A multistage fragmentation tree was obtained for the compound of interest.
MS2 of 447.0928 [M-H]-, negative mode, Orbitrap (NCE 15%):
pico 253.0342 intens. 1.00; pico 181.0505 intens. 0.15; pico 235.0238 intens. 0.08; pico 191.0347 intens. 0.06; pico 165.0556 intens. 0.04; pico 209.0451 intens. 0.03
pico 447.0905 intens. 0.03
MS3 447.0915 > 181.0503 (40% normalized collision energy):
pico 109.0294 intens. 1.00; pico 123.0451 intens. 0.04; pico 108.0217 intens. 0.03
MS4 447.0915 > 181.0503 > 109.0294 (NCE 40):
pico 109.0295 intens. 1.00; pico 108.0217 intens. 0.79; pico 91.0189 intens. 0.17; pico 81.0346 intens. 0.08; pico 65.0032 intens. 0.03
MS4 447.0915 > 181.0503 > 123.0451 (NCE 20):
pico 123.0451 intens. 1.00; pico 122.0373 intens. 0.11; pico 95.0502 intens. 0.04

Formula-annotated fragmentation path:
C21H19O11- -(C12H10O7)-> C9H9O4- -(C3H4O2)-> C6H5O2-
C21H19O11- -(C12H10O7)-> C9H9O4- -(C2H2O2)-> C7H7O2-
Q: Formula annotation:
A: C21H20O11
Q: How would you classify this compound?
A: Cinnamic acids and derivatives / Hydroxycinnamic acids and derivatives
Q: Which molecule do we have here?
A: Cimicifugic acid B
Q: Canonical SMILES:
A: COc1ccc(C=CC(=O)OC(C(=O)O)C(O)(Cc2ccc(O)c(O)c2)C(=O)O)cc1O
Q: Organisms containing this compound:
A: Actaea racemosa, Actaea simplex, Actaea dahurica, Actaea japonica, among others
